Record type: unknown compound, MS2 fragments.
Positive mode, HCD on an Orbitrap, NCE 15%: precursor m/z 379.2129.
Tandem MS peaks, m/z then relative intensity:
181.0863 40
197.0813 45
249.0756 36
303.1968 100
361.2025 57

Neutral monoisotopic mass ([M+H]+): 379.2129 - 1.0073 = 378.2056 Da
5 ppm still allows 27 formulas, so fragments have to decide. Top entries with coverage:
C14H28ClFN8O -0.6 ppm, 71%
C14H30N6O4S +1.8 ppm, 87%
C21H30O6 +3.7 ppm, 100%
C11H28F2N6O6 +4.7 ppm, 69%
Best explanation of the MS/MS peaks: C21H30O6 (+3.7 ppm, RDBE 7).
The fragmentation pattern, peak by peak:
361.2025 C21H29O5+, loss of water (H2O)
303.1968 C19H27O3+, loss of C2H4O3
249.0756 C13H13O5+, loss of C8H18O
197.0813 C10H13O4+, loss of C11H18O2
181.0863 C10H13O3+, loss of C11H18O3
Which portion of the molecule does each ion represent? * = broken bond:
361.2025 *C(=O)C(=CC1=C(C)C(=O)C(OC)=C(OC)C1=O)CCCCCCCCC
The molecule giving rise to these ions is O(C)C1=C(OC)C(=O)C(C)=C(C=C(CCCCCCCCC)C(=O)O)C1=O (C21H30O6).
